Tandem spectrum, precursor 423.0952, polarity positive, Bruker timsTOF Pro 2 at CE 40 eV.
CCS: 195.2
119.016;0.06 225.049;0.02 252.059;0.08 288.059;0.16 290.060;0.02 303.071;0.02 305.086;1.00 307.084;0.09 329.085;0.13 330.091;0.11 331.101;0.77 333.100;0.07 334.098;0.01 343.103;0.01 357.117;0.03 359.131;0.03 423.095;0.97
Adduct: [M+H]+
Formula: C21H18N4O2S2
Precursor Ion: C21H19N4O2S2+
Smiles: O=S1(=O)CCC(Nc2nc(-c3ccccn3)nc3scc(-c4ccccc4)c23)C1
